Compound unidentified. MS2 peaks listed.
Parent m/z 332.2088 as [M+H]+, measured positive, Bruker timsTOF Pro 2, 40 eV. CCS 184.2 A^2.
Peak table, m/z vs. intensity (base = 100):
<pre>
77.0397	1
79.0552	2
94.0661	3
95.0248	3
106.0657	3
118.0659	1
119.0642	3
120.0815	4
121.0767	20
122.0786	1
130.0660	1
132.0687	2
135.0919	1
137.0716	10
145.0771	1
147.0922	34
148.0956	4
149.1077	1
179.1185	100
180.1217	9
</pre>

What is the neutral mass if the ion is [M+H]+? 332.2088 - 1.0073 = 331.2015 Da.
We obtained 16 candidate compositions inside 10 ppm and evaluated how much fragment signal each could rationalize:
C9H27ClFN9O +1.2 ppm, 50%
C14H26FN5O3 -1.3 ppm, 72%
C17H25N5O2 +2.1 ppm, 89%
C15H30N3O3P -2.9 ppm, 71%
C14H29N5O2S -8.1 ppm, 71%
Preferred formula C17H25N5O2 -- +2.1 ppm, RDBE 8, strongest fragment support.
Which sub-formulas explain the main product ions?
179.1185 C10H15N2O+, loss of C7H11N3O
147.0922 C9H11N2+, loss of C8H15N3O2
137.0716 C7H9N2O+, loss of C10H17N3O
121.0767 C7H9N2+, loss of C10H17N3O2
120.0815 C8H10N+, loss of C9H16N4O2
94.0661 C6H8N+, loss of C11H18N4O2
Fragment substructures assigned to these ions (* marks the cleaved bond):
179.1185 *C1CCCc2cn(CCOC)nc21
147.0922 *CCn1cc2c(n1)C(*)CCC2
137.0716 *C(=O)c1cn(C(C)C)cn1
121.0767 *C1CCCc2cn(*)nc21
Verdict: COCCn1cc2c(n1)C(NC(=O)c1cn(C(C)C)cn1)CCC2 (formula C17H25N5O2).
